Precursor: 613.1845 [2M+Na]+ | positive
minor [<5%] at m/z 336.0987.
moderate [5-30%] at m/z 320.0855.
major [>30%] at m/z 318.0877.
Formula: C15H18ClNO3
Instrument: Bruker timsTOF Pro 2
Collision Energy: 40 eV
Ccs: 237.8
